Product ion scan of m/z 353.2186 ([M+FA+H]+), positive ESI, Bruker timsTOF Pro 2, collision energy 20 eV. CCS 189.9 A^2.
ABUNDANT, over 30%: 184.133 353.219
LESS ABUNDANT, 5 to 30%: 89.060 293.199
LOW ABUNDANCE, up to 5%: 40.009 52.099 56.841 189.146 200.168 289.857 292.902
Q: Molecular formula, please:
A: C16H26N4O2
Q: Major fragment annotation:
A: 293.199 C15H25N4O2+; 184.133 C10H18NO2+
Q: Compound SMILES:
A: CCC1OCCCC1C(=O)N1CCN(c2cc(C)[nH]n2)CC1
